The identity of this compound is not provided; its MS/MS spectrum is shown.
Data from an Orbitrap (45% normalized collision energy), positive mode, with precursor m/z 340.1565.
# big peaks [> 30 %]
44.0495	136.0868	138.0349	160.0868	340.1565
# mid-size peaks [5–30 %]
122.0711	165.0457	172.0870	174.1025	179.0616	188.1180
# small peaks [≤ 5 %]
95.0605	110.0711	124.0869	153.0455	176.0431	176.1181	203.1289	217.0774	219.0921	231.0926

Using [M+H]+, the arithmetic 340.1565 - 1.0073 gives 339.1492 Da for M.
Formula: C18H18FN5O, -0.9 ppm, RDBE 12 (one of 20 candidates at 5 ppm).
Given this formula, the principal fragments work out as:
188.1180 C11H14N3+, loss of C7H5FN2O
174.1025 C10H12N3+, loss of C8H7FN2O
172.0870 C10H10N3+, loss of C8H9FN2O
165.0457 C8H6FN2O+, loss of C10H13N3
160.0868 C9H10N3+, loss of C9H9FN2O
138.0349 C7H5FNO+, loss of C11H14N4
136.0868 C7H10N3+, loss of C11H9FN2O
122.0711 C6H8N3+, loss of C12H11FN2O
44.0495 C2H6N+, loss of C16H13FN4O
Taken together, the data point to 6-fluoro-2-[5-(4-methylpyrimidin-2-yl)-octahydropyrrolo[3,4-c]pyrrol-2-yl]-1,3-benzoxazole (C18H18FN5O; Cc1ccnc(N2CC3CN(c4nc5ccc(F)cc5o4)CC3C2)n1).
